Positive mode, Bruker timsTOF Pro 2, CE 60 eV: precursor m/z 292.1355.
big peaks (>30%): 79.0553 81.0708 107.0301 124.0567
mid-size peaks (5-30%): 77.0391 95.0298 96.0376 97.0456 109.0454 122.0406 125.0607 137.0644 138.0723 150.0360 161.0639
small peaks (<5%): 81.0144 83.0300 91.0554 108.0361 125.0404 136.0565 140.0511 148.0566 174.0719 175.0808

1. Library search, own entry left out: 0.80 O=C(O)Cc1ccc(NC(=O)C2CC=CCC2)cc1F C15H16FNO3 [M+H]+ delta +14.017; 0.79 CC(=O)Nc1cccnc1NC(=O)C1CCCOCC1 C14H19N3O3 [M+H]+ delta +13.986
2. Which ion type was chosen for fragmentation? [M+H]+
3. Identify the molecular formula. C16H18FNO3
4. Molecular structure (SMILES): C(C(=O)OC)c1ccc(NC(=O)C2CC=CCC2)cc1F
